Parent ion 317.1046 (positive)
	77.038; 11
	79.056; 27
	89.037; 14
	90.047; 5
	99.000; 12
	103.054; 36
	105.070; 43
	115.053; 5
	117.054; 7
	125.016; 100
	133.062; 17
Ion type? [M+H]+
MolecularFormula: C17H17ClN2O2
Peak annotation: 125.016 C7H6Cl+, 105.070 C8H9+, 103.054 C8H7+, 89.037 C7H5+, 79.056 C6H7+
Can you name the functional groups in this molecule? alcohol, urea, benzene ring, aryl chloride
Structure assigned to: 1-[(3-chlorophenyl)methyl]-3-[(1R,2S)-2-hydroxy-2,3-dihydro-1H-inden-1-yl]urea
Assigned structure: O=C(NCc1cccc(Cl)c1)NC1c2ccccc2CC1O
MS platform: Bruker timsTOF Pro 2
CE: 60 eV
Collision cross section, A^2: 244.2
